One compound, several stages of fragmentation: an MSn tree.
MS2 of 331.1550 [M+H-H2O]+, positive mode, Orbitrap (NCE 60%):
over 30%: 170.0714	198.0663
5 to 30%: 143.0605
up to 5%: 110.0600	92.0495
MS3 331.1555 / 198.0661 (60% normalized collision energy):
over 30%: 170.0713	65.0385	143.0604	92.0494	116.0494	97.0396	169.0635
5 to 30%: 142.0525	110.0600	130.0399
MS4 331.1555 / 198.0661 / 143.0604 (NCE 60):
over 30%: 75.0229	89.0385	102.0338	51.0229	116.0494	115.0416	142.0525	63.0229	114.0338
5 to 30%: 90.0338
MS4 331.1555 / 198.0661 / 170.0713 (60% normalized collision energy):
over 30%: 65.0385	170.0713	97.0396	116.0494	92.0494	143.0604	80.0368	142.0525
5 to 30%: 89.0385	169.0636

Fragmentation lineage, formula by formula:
C20H19N4O+, minus C9H11N gives C11H8N3O+, minus C2HNO gives C9H7N2+
C20H19N4O+, minus C9H11N gives C11H8N3O+, minus CO gives C10H8N3+
Give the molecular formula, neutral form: C20H20N4O2. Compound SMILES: CC(NC(=O)c1ccc(Nc2ncccn2)cc1)C(O)c1ccccc1.
